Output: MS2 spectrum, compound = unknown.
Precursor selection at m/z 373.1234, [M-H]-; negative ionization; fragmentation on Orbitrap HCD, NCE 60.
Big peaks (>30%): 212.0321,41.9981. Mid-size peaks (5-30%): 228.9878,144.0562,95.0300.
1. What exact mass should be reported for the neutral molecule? 374.1303
2. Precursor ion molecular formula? C17H15F2N6O2-
3. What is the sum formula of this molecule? C17H16F2N6O2
4. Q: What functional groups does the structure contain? alcohol; urea; benzene ring; aryl fluoride
5. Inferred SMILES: Cc1nnnn1-c1cc(NC(=O)NCC(O)c2ccc(F)cc2)ccc1F
